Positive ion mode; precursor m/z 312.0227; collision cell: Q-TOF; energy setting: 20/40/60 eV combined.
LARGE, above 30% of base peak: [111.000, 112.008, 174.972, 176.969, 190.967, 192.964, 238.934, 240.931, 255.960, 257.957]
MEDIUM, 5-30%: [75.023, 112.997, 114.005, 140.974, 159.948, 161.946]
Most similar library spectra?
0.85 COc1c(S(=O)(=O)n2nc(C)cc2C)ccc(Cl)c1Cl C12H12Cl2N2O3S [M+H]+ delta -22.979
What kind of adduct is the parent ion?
[M+H]+
Provide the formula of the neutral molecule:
C11H15Cl2NO3S
Product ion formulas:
255.960 C7H8Cl2NO3S+, 238.934 C7H5Cl2O3S+, 174.972 C7H5Cl2O+, 159.948 C6H2Cl2O+, 111.000 C6H4Cl+
Which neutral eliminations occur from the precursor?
C4H8 (butene) to 255.960
Proposed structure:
COc1cc(Cl)c(S(=O)(=O)NCC(C)C)cc1Cl
